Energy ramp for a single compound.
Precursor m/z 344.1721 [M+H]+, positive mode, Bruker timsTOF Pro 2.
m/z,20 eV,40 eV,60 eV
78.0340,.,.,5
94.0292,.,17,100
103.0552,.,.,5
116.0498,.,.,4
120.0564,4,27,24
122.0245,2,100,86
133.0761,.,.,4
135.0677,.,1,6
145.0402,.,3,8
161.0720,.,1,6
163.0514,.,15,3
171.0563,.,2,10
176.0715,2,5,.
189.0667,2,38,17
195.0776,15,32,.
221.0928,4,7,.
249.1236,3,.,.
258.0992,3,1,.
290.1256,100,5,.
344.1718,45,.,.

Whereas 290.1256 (C13H16N5O3+) is the most intense fragment under gentle conditions, 94.0292 (C5H4NO+) prevails under harsh ones.
Question: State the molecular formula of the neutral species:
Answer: C17H21N5O3
Question: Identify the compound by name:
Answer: 2-cyclobutoxy-4-[(2S,4R)-4-methoxy-2-(1H-1,2,4-triazol-5-yl)pyrrolidine-1-carbonyl]pyridine
Question: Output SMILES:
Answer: COC1CC(c2ncn[nH]2)N(C(=O)c2ccnc(OC3CCC3)c2)C1
